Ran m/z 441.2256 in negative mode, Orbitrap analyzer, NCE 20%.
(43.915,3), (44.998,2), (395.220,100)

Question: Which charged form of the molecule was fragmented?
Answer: [M+HCOO]-
Question: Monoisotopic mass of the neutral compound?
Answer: 396.2274
Question: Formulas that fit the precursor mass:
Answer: C21H28N6O2 (+0.1 ppm), C18H32ClF3N4 (+1.6 ppm), C20H32F4O3 (-3.4 ppm); 28 CHNOPSFCl formulas within 5 ppm
Question: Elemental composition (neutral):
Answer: C21H28N6O2
Question: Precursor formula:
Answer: C22H29N6O4-
Question: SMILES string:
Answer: n1nc2n(n1)CCC(C(=O)NC1CCN(C(=O)CCc3ccccc3)CC1)CC2
